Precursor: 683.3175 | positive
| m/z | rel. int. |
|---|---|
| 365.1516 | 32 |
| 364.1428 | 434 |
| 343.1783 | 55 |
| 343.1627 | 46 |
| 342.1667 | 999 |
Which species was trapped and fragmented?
[2M+H]+
From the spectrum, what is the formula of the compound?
C19H20FN3O2
Structure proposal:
C=CC(O)C(=O)N1CCC(c2nccc(-c3ccc(F)cc3)n2)CC1
Instrument:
Bruker timsTOF Pro 2
CE:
stepped 20/40/60 eV
Collision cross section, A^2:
281.9
